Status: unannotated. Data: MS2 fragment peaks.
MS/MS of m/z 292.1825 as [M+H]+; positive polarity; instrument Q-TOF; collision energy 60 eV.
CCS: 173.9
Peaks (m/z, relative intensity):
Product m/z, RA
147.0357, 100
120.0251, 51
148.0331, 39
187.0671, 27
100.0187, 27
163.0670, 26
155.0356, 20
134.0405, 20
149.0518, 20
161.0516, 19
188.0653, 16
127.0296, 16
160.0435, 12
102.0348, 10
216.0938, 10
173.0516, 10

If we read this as [M+H]+, the neutral should be 292.1825 - 1.0073 = 291.1752 Da.
11 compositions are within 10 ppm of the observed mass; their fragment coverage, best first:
C16H22FN3O +1.8 ppm, 65%
C11H25N5O2S +8.0 ppm, 53%
C9H19F2N9 +7.1 ppm, 14%
C13H23F2N3O2 -2.1 ppm, 13%
Top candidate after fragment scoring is C16H22FN3O at +1.8 ppm with RDBE 7.
Peak-by-peak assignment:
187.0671 C11H8FN2+, loss of C5H15NO
163.0670 C9H8FN2+, loss of C7H15NO
161.0516 C9H6FN2+, loss of C7H17NO
160.0435 C9H5FN2+, loss of C7H18NO
149.0518 C8H6FN2+, loss of C8H17NO
147.0357 C8H4FN2+, loss of C8H19NO
134.0405 C8H5FN+, loss of C8H18N2O
127.0296 C8H3N2+, loss of C8H20FNO
120.0251 C7H3FN+, loss of C9H20N2O
Proposed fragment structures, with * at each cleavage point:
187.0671 *CN(CC(*)C)c1ccc(C#N)cc1F
120.0251 *c1ccc(C#N)cc1F
Hence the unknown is CC1CN(c2ccc(C#N)cc2F)CCN1CC(C)(C)O, corresponding to C16H22FN3O.
Record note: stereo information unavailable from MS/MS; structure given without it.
